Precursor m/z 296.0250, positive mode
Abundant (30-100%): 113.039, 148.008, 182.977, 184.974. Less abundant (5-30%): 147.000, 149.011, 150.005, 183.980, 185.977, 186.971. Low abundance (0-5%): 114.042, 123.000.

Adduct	[M+H]+
Formula	C14H11Cl2NO2
Rdbe	9
Smiles	O=C(NC1CC1)c1ccc(-c2cc(Cl)ccc2Cl)o1
Instrument	Bruker timsTOF Pro 2
Collision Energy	60 eV
Ccs	165.4
